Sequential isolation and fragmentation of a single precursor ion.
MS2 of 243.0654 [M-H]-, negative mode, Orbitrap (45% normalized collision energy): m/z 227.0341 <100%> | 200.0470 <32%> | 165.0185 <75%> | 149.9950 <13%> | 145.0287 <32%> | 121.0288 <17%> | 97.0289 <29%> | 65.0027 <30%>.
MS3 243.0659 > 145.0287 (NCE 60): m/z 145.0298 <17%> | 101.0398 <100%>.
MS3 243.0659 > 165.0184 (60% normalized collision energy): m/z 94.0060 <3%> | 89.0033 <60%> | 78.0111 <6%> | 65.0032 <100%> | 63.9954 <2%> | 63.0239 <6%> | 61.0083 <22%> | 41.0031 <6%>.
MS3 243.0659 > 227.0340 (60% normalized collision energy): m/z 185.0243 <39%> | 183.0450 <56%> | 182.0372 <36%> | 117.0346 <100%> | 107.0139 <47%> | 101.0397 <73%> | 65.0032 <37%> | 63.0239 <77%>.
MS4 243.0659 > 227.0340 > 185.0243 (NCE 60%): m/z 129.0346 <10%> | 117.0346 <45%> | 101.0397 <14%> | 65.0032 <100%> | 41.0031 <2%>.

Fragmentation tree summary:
C14H11O4- -(C6H6)-> C8H5O4-
C14H11O4- -(CH4)-> C13H7O4- -(C2H2O)-> C11H5O3-
Question: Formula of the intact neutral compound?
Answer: C14H12O4
Question: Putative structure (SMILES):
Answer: c1(C(=O)c2ccccc2)c(O)cc(OC)cc1O
Question: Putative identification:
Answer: Cotoin
Question: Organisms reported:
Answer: Garcinia virgata
